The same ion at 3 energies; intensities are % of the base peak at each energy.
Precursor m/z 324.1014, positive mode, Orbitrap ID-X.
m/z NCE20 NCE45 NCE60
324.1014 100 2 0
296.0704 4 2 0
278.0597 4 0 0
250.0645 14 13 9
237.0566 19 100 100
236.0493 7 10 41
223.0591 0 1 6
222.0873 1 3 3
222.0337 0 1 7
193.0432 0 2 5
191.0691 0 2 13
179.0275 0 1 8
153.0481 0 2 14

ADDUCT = [M+H]+
FRAGMENTS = 250.0645 C11H12N3O2S+; 236.0493 C10H10N3O2S+
FORMULA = C14H17N3O4S
SMILES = O=c1n(C)c(=O)c2c(SCC(=O)OCC)c(C)cnc2n1C
